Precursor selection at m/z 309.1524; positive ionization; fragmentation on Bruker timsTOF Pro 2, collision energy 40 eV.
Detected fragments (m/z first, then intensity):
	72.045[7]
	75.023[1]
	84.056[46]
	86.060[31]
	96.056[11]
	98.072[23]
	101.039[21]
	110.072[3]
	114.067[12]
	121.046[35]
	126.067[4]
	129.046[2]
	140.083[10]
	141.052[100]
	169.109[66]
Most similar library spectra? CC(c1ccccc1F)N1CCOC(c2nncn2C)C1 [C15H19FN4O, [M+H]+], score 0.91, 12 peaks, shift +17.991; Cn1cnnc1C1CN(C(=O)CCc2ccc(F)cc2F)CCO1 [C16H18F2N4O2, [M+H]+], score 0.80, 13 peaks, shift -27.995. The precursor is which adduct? [M+H]+. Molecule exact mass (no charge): 308.1449. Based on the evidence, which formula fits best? C15H18F2N4O. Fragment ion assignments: 169.109 C7H13N4O+; 141.052 C8H7F2+; 98.072 C4H8N3+; 86.060 C4H8NO+; 84.056 C3H6N3+. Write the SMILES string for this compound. CC(c1ccc(F)cc1F)N1CCOC(c2nncn2C)C1.
